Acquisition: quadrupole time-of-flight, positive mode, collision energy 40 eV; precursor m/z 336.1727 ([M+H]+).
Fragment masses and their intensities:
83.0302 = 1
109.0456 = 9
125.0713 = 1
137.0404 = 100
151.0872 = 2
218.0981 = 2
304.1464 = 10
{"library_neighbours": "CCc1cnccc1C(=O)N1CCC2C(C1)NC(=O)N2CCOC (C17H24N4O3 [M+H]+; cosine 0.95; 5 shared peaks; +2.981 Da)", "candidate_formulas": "C17H22FN3O3 (+2.7 ppm), C10H19F2N9O2 (+7.3 ppm), C22H22FNO (-9.3 ppm), C15H21F4N3O (+10.0 ppm); 37 CHNOPSFCl formulas within 10 ppm", "formula": "C17H22FN3O3", "groups": "amide, methoxy, urea, benzene ring, piperidine, aryl fluoride", "smiles": "O=C(c1cc(C)ccc1F)N1CCC2C(C1)NC(=O)N2CCOC"}
